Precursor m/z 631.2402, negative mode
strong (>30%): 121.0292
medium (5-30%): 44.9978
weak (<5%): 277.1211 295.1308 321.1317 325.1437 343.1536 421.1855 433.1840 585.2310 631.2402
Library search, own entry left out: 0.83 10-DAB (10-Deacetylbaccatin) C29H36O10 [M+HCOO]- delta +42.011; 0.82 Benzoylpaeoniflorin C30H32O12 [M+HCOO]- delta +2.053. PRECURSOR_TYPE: [M+HCOO]-. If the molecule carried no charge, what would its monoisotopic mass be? 586.2414. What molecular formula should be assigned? C31H38O11. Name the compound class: Prenol lipids / Diterpenoids. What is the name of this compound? Baccatin III. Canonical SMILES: CC(=O)OC1C(=O)C2(C)C(O)CC3OCC3(OC(C)=O)C2C(OC(=O)c2ccccc2)C2(O)CC(O)C(C)=C1C2(C)C. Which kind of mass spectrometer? Orbitrap ID-X. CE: 15% (normalized).
